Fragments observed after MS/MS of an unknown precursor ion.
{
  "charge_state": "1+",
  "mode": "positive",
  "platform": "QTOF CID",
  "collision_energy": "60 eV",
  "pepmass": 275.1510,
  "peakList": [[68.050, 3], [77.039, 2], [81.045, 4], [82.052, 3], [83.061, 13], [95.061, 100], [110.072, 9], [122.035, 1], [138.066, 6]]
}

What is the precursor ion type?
[M+H]+
From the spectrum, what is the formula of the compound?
C14H18N4O2
Functional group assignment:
urea, benzene ring, pyrazole
Best-matching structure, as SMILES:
Cn1nccc1CNC(=O)NCCOc1ccccc1
What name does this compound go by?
3-[(1-methyl-1H-pyrazol-5-yl)methyl]-1-(2-phenoxyethyl)urea
